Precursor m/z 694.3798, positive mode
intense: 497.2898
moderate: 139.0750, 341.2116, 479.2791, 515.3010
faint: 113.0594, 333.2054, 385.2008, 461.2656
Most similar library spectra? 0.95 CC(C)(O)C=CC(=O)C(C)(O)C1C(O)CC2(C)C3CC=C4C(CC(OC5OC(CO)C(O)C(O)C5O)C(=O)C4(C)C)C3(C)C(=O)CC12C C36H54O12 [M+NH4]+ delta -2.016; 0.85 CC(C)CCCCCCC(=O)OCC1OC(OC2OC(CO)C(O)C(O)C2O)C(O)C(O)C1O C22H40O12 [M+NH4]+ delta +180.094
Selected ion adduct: [M+NH4]+
Q: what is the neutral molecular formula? C36H52O12
What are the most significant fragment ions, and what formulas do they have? 515.3010 C30H43O7+; 497.2898 C30H41O6+; 479.2791 C30H39O5+; 385.2008 C23H29O5+; 341.2116 C22H29O3+; 333.2054 C20H29O4+; 139.0750 C8H11O2+
What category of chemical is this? Steroidal glycosides
Where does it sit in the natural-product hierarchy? Terpenoids; Triterpenoids; Cucurbitane triterpenoids
Molecule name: Cucurbitacine I glucoside
SMILES: CC(C)(O)C=CC(=O)C(C)(O)C1C(O)CC2(C)C3CC=C4C(C=C(OC5OC(CO)C(O)C(O)C5O)C(=O)C4(C)C)C3(C)C(=O)CC12C
Family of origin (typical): Cucurbitaceae
MS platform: Orbitrap ID-X
CE: 15% (normalized)
